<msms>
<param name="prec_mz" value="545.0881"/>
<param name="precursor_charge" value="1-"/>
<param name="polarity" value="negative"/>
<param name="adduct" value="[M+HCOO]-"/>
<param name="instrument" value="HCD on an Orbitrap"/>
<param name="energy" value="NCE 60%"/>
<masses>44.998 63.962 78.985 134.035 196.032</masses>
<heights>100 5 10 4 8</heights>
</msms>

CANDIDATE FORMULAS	C21H26Cl2F3O4P (+0.2 ppm), C21H20ClF3N4O3S (+0.4 ppm), C15H24F4N2O8S2 (-2.2 ppm), C15H25ClN6O7S2 (-3.1 ppm), C22H21N4O6PS (-4.1 ppm); 270 CHNOPSFCl formulas within 5 ppm
FORMULA	C21H20ClF3N4O3S
PRECURSOR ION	C22H21ClF3N4O5S-
FRAGMENTS	134.035 C6H4N3O-, 78.985 CH3O2S-, 63.962 O2S-
NAME	Rilematovir
SMILES	CS(=O)(=O)CCCn1c(Cn2c(=O)n(CC(F)(F)F)c3ccncc32)cc2cc(Cl)ccc21
